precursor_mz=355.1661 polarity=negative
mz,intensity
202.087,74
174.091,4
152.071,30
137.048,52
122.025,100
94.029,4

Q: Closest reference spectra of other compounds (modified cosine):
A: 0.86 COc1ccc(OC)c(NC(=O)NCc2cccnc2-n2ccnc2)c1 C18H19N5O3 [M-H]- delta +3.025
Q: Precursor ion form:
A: [M-H]-
Q: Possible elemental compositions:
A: C20H24N2O4 (-0.6 ppm), C8H21F5N8O2 (+7.3 ppm), C16H34ClO2PS (+7.9 ppm); 60 CHNOPSFCl formulas within 10 ppm
Q: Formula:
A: C20H24N2O4
Q: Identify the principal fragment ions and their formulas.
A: 202.087 C12H12NO2-; 174.091 C11H12NO-; 152.071 C8H10NO2-; 137.048 C7H7NO2-; 122.025 C6H4NO2-
Q: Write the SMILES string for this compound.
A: COc1ccc(OC)c(NC(=O)CCC(=O)NC(C)c2ccccc2)c1
Q: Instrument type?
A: Bruker timsTOF Pro 2
Q: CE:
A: 20/40/60 eV combined
Q: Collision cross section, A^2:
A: 186.2
